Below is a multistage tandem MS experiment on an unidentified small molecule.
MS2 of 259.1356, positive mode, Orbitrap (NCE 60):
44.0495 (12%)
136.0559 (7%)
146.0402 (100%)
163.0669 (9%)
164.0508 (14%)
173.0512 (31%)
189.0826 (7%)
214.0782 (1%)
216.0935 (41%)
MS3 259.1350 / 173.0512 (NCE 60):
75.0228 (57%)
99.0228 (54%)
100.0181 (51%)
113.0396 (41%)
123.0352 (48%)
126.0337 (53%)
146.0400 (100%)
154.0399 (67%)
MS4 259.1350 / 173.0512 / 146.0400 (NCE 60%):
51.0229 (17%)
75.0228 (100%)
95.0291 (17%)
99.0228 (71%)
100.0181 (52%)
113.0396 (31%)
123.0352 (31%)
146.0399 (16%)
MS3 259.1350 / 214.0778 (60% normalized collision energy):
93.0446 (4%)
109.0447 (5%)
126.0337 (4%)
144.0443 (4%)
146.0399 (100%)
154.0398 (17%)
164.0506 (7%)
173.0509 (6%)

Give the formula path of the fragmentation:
C14H16FN4+, minus C4H10N2 gives C10H6FN2+, minus CHN gives C9H5FN+
C14H16FN4+, minus C2H7N gives C12H9FN3+
{"adduct": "[M+H]+", "formula": "C14H15FN4", "smiles": "Fc1ccc(-c2cncc(N3CCNCC3)n2)cc1"}
